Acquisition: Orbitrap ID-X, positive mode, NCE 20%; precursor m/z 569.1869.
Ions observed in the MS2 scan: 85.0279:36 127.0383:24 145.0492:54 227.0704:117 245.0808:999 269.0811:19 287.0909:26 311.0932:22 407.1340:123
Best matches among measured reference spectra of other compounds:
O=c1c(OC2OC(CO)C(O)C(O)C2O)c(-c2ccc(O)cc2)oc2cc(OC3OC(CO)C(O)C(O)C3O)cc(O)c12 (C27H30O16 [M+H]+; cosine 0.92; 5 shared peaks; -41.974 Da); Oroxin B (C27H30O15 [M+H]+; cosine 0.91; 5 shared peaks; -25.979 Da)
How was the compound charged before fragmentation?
[M+H]+
Which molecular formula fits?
C26H32O14
Exercise: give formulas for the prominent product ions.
407.1340 C20H23O9+, 245.0808 C14H13O4+, 227.0704 C14H11O3+, 145.0492 C6H9O4+, 85.0279 C4H5O2+
Rings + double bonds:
11
To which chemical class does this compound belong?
Stilbenes / Stilbene glycosides
Natural-product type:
Shikimates and Phenylpropanoids; Stilbenoids; Monomeric stilbenes
What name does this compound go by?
Mulberroside A
Resolved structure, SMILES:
OCC1OC(Oc2cc(O)cc(C=Cc3ccc(OC4OC(CO)C(O)C(O)C4O)cc3O)c2)C(O)C(O)C1O
Source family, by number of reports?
Moraceae
